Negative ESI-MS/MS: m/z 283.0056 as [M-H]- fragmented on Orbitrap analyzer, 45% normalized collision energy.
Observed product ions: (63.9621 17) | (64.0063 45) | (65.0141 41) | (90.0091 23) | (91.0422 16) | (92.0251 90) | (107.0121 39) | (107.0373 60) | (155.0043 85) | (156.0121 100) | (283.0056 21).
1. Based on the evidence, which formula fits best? C10H9ClN4O2S
2. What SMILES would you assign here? Nc1ccc(S(=O)(=O)Nc2cncc(Cl)n2)cc1
3. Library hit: Sulfaclozine
